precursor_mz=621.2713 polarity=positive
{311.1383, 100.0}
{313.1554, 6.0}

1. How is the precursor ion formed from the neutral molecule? [2M+H]+
2. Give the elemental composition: C18H18N2O3
3. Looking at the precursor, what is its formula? C36H37N4O6+
4. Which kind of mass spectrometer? Bruker timsTOF Pro 2
5. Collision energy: 40 eV
6. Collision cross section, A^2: 251.5
